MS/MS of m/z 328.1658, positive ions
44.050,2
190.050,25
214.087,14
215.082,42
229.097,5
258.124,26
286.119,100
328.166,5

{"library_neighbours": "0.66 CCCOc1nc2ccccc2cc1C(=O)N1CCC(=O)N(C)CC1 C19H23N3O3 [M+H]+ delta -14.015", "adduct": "[M+H]+", "formula": "C18H21N3O3", "fragments": "286.119 C15H16N3O3+, 258.124 C14H16N3O2+, 215.082 C12H11N2O2+", "name": "4-(2-propoxyquinoline-3-carbonyl)-1,4-diazepan-2-one", "smiles": "CCCOc1nc2ccccc2cc1C(=O)N1CCCNC(=O)C1", "instrument": "Orbitrap ID-X", "collision_energy": "NCE 20"}
